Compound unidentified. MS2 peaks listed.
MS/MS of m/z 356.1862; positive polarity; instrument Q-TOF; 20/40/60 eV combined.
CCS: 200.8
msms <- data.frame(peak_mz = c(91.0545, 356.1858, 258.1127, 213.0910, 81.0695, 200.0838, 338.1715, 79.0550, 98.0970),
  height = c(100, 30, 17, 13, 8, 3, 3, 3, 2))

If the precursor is [M+H]+, then M = 356.1862 - 1.0073 = 355.1789 Da.
43 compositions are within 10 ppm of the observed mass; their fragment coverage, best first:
C21H25NO4 +1.6 ppm, 93%
C14H25N7O2S -0.3 ppm, 86%
C16H26ClN5O2 +4.0 ppm, 86%
C12H24F3N7S +6.5 ppm, 86%
The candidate C21H25NO4 wins on explained fragment intensity; error +1.6 ppm, RDBE 10.
Going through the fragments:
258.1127 C15H16NO3+, loss of C6H10O
213.0910 C14H13O2+, loss of C7H13NO2
91.0545 C7H7+, loss of C14H19NO4; benzyl/tropylium
81.0695 C6H9+, loss of C15H17NO4
Here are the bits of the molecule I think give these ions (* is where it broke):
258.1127 *NC(=O)COc1ccc(OCc2ccccc2)cc1
213.0910 *COc1ccc(OCc2ccccc2)cc1
91.0545 *Cc1ccccc1
81.0695 *C1CCC(*)CC1
The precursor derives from 2-[4-(benzyloxy)phenoxy]-N-(4-hydroxycyclohexyl)acetamide (C21H25NO4), SMILES O=C(COc1ccc(OCc2ccccc2)cc1)NC1CCC(O)CC1.
